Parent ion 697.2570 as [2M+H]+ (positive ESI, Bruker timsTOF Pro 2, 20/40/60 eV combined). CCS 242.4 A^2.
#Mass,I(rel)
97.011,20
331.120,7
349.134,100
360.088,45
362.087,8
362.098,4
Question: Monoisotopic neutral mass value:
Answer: 348.1256
Question: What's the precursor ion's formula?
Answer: C32H41N8O6S2+
Question: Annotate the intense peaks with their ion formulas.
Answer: 97.011 C5H5S+
Question: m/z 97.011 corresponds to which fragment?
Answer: C5H5S+
Question: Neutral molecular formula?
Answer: C16H20N4O3S
Question: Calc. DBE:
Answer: 9
Question: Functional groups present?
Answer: carboxylic acid, amide, piperidine, thiophene
Question: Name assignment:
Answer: 3-(1-{1-[(thiophen-2-yl)methyl]-1H-1,2,3-triazole-4-carbonyl}piperidin-3-yl)propanoic acid
Question: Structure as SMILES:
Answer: O=C(O)CCC1CCCN(C(=O)c2cn(Cc3cccs3)nn2)C1
